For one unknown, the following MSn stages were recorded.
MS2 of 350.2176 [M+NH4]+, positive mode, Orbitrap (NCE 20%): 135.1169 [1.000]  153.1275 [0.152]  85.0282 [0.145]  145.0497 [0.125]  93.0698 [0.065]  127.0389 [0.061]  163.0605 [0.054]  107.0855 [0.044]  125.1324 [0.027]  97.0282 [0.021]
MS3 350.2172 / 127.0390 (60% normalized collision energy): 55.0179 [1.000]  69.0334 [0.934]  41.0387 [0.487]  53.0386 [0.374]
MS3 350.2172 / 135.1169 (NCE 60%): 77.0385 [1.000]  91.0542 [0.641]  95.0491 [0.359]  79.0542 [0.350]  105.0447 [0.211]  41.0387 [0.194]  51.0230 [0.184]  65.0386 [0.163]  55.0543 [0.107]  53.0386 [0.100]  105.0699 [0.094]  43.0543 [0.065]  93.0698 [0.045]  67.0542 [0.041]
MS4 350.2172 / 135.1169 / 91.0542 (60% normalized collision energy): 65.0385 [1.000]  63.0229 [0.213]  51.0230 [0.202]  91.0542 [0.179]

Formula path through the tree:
C16H32NO7+, minus C10H25NO4 gives C6H7O3+
C16H32NO7+, minus C6H17NO7 gives C10H15+, minus C3H8 gives C7H7+
- What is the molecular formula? C16H28O7
- Title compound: (2R,3S,4S,5R,6S)-2-(hydroxymethyl)-6-[4-(hydroxymethyl)-1-propan-2-ylcyclohex-3-en-1-yl]oxyoxane-3,4,5-triol
- SMILES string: CC(C)C1(OC2OC(CO)C(O)C(O)C2O)CC=C(CO)CC1
